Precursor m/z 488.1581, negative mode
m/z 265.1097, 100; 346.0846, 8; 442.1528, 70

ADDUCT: [M+HCOO]-
FORMULA: C24H21N5O4
FRAGMENTS: 442.1528 C24H20N5O4-, 346.0846 C19H12N3O4-, 265.1097 C15H13N4O-
SMILES: Cc1cc(C)n(-c2nc(-c3ccccc3)cc(=O)n2CC(=O)Nc2ccc3c(c2)OCO3)n1
INSTRUMENT: Orbitrap ID-X
COLLISION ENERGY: NCE 15
